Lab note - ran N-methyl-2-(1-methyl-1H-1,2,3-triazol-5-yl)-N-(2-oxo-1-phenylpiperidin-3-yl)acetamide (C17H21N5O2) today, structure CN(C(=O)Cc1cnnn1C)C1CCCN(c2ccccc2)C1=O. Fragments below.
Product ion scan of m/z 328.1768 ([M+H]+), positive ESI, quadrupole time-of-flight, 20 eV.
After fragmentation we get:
# mz | I(rel) | annotation
96.045 | 69 | C5H6NO+
124.051 | 72 | C5H6N3O+
146.097 | 107 | C10H12N+
205.134 | 462 | C12H17N2O+
300.172 | 1000 | 
328.178 | 175 | C17H22N5O2+
